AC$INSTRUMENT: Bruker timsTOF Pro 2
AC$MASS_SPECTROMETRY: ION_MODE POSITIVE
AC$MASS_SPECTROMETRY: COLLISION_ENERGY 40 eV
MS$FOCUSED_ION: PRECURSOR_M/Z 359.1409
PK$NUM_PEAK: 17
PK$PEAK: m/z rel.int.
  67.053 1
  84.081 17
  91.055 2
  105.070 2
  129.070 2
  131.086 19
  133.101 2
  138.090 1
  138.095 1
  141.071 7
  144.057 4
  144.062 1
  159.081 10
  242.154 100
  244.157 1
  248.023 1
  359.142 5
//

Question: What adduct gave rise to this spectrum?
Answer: [M+Na]+
Question: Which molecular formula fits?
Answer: C17H24N2O3S
Question: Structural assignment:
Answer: CNS(=O)(=O)CC1CCCN1C(=O)C1CC1c1ccccc1C
